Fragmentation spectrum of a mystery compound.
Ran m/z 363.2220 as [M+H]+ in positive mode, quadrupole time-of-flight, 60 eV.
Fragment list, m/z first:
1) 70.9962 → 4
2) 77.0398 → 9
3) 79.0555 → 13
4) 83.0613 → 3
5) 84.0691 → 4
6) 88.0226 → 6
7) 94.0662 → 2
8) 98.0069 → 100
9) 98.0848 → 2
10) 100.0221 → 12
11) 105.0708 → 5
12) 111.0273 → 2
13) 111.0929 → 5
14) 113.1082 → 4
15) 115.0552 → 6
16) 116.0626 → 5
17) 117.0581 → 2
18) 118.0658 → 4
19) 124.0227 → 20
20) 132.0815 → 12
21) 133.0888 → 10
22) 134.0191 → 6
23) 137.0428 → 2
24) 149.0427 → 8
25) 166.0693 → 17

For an [M+H]+ ion, the uncharged species has mass 363.2220 - 1.0073 = 362.2147 Da.
Taking C19H30N4OS from the 34 candidates at 10 ppm (+1.9 ppm error, RDBE 7).
Key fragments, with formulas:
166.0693 C9H12NS+, loss of C10H19N3O
149.0427 C9H9S+, loss of C10H22N4O
134.0191 C8H6S+, loss of C11H25N4O
124.0227 C6H6NS+, loss of C13H25N3O
111.0929 C6H11N2+, loss of C13H20N2OS
100.0221 C4H6NS+, loss of C15H25N3O
98.0069 C4H4NS+, loss of C15H27N3O
84.0691 C4H8N2+, loss of C15H23N2OS
79.0555 C6H7+, loss of C13H24N4OS
Candidate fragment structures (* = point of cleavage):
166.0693 *Cc1cnc(C2CCCC2)s1
111.0929 *C(C)N1CCN(*)CC1
100.0221 *Cc1cnc(*)s1
98.0069 *Cc1cnc(*)s1
The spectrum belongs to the C19H30N4OS compound CC(C(=O)NC1CC1)N1CCN(Cc2cnc(C3CCCC3)s2)CC1.
